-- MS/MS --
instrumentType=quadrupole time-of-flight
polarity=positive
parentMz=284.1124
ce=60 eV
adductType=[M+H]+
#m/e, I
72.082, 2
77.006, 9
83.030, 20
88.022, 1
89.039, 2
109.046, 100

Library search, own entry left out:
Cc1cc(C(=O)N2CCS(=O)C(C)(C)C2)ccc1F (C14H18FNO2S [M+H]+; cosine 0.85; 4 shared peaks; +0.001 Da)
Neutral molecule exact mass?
283.1042
Candidate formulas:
C14H18FNO2S (+3.2 ppm), C11H17ClF3N3 (-4.2 ppm), C14H13N5O2 (-6.4 ppm), C8H19Cl2N7 (-9.8 ppm); 21 CHNOPSFCl formulas within 10 ppm
What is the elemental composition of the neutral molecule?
C14H18FNO2S
Interpreted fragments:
109.046 C7H6F+, 77.006 C2H5OS+
Telltale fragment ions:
109.046 = fluorobenzyl
Groups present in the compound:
amide, benzene ring, aryl fluoride
Give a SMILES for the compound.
CC1(C)CN(C(=O)Cc2cccc(F)c2)CCS1=O
Known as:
4-[2-(3-fluorophenyl)acetyl]-2,2-dimethyl-1lambda4-thiomorpholin-1-one
